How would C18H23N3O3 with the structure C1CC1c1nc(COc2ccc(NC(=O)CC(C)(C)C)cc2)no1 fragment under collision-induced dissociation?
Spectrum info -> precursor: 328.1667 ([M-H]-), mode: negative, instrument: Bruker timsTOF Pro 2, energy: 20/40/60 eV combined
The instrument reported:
298.156 <100.0%>
205.110 <90.4%>
134.024 <29.0%>
158.038 <10.4%>
109.044 <7.5%>
106.031 <4.3%>
